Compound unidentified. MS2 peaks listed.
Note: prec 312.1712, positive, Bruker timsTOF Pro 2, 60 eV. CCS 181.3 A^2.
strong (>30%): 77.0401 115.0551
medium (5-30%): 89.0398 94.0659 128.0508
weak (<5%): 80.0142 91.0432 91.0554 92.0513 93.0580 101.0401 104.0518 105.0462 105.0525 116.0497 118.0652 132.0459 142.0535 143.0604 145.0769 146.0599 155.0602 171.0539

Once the [M+H]+ adduct is accounted for, M = 312.1712 - 1.0073 = 311.1639 Da.
Note: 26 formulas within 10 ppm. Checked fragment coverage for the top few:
C11H21N9S -0.4 ppm, 96%
C18H21N3O2 +1.8 ppm, 99%
C8H19F2N9O2 +3.0 ppm, 96%
C11H18FN9O +6.7 ppm, 99%
C13H19F2N7 -9.9 ppm, 96%
Although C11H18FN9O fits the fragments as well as C18H21N3O2 does, the formula is C18H21N3O2 (+1.8 ppm, RDBE 10).
Candidate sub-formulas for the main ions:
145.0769 C9H9N2+, loss of C9H13NO2
143.0604 C9H7N2+, loss of C9H15NO2
94.0659 C6H8N+, loss of C12H14N2O2
80.0142 C4H2NO+, loss of C14H20N2O
77.0401 C6H5+, loss of C12H17N3O2; phenyl
Each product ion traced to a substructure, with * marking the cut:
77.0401 *c1ccccc1
These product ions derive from CC1(C)C(NC(=O)c2ccc(=O)n(-c3ccccc3)n2)C1(C)C, molecular formula C18H21N3O2.
